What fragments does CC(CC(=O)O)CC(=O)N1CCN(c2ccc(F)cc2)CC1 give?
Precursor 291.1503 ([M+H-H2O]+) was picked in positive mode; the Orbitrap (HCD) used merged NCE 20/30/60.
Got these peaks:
[55.0539,13] = C4H7+ / [138.0708,21] = C8H9FN+ / [164.0865,9] = C10H11FN+ / [179.0975,17] = C10H12FN2+ / [181.1132,13] = C10H14FN2+ / [263.1553,100] = C15H20FN2O+ / [291.1506,99] = C16H20FN2O2+
